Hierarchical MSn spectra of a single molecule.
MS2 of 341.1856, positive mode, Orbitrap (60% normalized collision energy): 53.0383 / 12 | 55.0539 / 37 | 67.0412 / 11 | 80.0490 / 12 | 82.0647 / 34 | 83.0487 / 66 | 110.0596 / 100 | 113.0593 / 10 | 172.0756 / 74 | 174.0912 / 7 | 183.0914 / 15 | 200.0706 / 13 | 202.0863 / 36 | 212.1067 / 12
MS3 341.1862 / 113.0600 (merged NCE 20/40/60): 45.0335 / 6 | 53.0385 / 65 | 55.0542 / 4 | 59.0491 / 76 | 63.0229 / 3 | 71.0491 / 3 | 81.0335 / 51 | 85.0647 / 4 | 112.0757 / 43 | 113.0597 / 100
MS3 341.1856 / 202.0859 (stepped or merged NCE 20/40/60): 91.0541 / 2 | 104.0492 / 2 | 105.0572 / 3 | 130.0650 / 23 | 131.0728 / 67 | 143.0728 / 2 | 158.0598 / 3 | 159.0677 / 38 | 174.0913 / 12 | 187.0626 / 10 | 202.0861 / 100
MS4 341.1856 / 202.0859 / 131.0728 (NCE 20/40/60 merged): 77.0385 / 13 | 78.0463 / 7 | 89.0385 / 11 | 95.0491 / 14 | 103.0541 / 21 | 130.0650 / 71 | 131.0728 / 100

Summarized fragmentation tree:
C20H25N2O3+, minus C14H16N2O gives C6H9O2+
C20H25N2O3+, minus C8H13NO gives C12H12NO2+, minus C3H3O2 gives C9H9N+
adduct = [M+H]+
formula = C20H24N2O3
smiles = COCC1(C(=O)Nc2ccc(Oc3ccc(C)cc3)cc2)CCNC1
